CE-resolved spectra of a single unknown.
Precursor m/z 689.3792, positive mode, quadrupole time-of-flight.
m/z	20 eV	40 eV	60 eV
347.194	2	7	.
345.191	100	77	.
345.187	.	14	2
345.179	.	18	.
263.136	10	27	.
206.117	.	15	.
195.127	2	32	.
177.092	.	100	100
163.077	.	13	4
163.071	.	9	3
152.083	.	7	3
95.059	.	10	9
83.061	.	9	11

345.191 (C18H25N4O3+) dominates at low energy and 177.092 (C11H13O2+) at high energy.
Ionized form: [2M+H]+
Which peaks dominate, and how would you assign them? 345.191 C18H25N4O3+, 206.117 C12H16NO2+, 177.092 C11H13O2+, 83.061 C4H7N2+
Give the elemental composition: C18H24N4O3
Any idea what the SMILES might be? CC(NC(=O)N(C)Cc1cnn(C)c1)c1ccc2c(c1)OCCCO2
Annotated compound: 1-[1-(3,4-dihydro-2H-1,5-benzodioxepin-7-yl)ethyl]-3-methyl-3-[(1-methyl-1H-pyrazol-4-yl)methyl]urea
